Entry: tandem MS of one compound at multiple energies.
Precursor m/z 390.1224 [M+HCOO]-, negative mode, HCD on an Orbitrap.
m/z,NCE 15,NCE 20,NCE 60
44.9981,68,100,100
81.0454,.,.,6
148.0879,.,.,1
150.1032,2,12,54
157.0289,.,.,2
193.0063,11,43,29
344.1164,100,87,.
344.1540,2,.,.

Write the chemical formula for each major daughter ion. 344.1164 C18H19ClN3O2-; 193.0063 C10H6ClO2-; 150.1032 C8H12N3-
Which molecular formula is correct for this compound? C18H20ClN3O2
Structural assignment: O=C(Cc1cc(Cl)cc2c1OCC2)N1CCCC(c2ccn[nH]2)C1
